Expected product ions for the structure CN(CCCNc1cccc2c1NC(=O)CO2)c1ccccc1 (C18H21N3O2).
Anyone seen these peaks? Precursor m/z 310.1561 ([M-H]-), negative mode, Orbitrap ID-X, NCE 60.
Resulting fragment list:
质荷比 & 相对强度 \\
92.0134 & 34 \\
92.0497 & 34 \\
106.0654 & 999 \\
117.0449 & 51 \\
119.0241 & 43 \\
121.0397 & 27 \\
132.0319 & 57 \\
133.0397 & 480 \\
134.0237 & 20 \\
135.0553 & 109 \\
146.0474 & 28 \\
148.0267 & 28 \\
161.0344 & 292 \\
162.0423 & 351 \\
163.0501 & 61 \\
